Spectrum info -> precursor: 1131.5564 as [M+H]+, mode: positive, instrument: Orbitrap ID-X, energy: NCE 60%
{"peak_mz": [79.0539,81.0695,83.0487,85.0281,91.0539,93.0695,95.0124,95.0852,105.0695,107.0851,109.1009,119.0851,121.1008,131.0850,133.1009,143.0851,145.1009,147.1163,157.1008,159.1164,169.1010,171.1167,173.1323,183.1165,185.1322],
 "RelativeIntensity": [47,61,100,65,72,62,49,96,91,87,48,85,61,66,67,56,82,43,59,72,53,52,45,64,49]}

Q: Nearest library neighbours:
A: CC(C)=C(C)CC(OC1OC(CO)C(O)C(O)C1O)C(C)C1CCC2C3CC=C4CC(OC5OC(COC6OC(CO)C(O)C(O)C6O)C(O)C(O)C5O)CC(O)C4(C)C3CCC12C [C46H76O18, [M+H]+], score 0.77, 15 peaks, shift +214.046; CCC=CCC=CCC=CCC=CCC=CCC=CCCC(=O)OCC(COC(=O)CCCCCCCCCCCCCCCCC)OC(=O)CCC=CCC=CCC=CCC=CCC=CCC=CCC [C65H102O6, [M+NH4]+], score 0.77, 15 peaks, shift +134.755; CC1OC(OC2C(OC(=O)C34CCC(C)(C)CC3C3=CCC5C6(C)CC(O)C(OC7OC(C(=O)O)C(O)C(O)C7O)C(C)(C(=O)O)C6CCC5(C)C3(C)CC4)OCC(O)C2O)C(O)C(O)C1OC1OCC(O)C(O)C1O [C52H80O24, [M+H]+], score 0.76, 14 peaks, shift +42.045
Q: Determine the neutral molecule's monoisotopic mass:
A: 1130.5509
Q: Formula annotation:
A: C55H86O24
Q: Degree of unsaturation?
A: 13
Q: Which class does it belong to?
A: Prenol lipids / Terpene glycosides
Q: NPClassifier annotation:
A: Terpenoids / Triterpenoids / Oleanane triterpenoids
Q: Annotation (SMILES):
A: CC=C(C)C(=O)OC1C(OC(C)=O)C2(CO)C(O)CC3(C)C(=CCC4C5(C)CCC(OC6OC(C(=O)O)C(OC7OC(CO)C(O)C(O)C7O)C(O)C6OC6OC(CO)C(O)C(O)C6O)C(C)(CO)C5CCC43C)C2CC1(C)C
Q: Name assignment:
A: beta-Escin
Q: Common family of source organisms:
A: Sapindaceae
